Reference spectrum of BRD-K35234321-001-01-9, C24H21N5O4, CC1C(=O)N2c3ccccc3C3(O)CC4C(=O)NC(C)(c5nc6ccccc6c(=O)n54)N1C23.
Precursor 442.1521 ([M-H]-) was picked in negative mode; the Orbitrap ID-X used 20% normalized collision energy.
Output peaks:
strong (>30%): 240.077 442.150
medium (5-30%): 145.041
weak (<5%): 186.067 188.083 226.062 401.122
